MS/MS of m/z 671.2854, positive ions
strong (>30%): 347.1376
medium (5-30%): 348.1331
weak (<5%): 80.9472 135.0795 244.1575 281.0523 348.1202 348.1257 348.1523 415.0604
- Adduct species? [2M+Na]+
- What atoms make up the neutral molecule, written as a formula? C19H20N2O3
- Canonical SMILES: NC(=O)CC1CCN(C(=O)c2ccccc2Oc2ccccc2)C1
- Instrument: Bruker timsTOF Pro 2
- CE: 60 eV
- Collision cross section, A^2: 248.2
